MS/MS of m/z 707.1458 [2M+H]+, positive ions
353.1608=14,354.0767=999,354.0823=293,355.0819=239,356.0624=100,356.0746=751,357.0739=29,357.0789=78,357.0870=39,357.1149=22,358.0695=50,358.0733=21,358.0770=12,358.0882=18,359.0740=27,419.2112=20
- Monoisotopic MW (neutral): 353.0698
- Anyone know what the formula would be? C16H17Cl2N3O2
- Formula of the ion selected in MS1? C32H35Cl4N6O4+
- Product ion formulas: 354.0767 C16H18Cl2N3O2+
- MS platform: Bruker timsTOF Pro 2
- Collision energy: 20 eV
- Collision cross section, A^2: 253.3
